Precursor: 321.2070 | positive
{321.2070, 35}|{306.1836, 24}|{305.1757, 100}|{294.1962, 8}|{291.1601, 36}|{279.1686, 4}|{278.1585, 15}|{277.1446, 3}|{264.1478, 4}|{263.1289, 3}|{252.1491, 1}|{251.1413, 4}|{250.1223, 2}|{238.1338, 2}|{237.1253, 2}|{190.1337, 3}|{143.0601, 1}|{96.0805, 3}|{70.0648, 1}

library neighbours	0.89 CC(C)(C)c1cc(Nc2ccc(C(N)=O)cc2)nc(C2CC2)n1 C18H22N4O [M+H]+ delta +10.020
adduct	[M+H]+
candidate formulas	C16H29FO5 (-0.6 ppm), C12H25F5N4 (-0.7 ppm), C12H28N6O2S (+0.9 ppm), C20H24N4 (-1.2 ppm), C19H28O4 (+3.0 ppm); 9 CHNOPSFCl formulas within 5 ppm
formula	C20H24N4
rdbe	11
smiles	CC(C)(C)c1cc(N2CCCC2)n2ncc(-c3ccccc3)c2n1
instrument	Orbitrap ID-X
collision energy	60% (normalized)
